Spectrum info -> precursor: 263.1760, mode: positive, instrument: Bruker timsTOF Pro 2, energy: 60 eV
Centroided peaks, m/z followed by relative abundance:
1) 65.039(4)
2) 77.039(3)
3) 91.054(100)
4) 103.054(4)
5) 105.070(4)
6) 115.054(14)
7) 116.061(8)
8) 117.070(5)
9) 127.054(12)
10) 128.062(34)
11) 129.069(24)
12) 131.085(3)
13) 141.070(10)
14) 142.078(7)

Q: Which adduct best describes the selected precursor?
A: [M+H]+
Q: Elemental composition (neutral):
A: C15H22N2O2
Q: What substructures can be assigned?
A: amide, primary amine, benzene ring
Q: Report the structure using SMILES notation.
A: CC(N)C(=O)NCC1(c2ccccc2)CCOCC1
